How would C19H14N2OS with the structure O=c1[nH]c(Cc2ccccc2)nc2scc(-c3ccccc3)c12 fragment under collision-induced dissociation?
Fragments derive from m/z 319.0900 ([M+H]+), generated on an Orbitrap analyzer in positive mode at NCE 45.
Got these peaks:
319.090	72
302.063	6
241.043	53
214.032	100
202.032	58
184.022	3
175.021	5
174.037	12
169.052	4
147.026	5
131.060	5
130.065	5
91.054	41
